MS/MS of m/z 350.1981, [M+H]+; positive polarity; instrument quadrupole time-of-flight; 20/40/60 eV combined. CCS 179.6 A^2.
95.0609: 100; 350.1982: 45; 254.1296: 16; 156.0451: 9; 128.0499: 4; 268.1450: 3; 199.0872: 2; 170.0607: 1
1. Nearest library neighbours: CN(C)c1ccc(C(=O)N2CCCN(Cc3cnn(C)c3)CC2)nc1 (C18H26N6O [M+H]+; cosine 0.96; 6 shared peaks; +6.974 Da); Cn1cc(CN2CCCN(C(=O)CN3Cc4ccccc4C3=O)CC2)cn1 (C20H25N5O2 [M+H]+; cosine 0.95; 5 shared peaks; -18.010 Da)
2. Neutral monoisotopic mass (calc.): 349.1903
3. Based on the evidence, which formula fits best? C20H23N5O
4. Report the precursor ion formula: C20H24N5O+
5. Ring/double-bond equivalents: 12
6. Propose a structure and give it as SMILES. Cn1cc(CN2CCCN(C(=O)c3cccc4cccnc34)CC2)cn1
7. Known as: 8-{4-[(1-methyl-1H-pyrazol-4-yl)methyl]-1,4-diazepane-1-carbonyl}quinoline
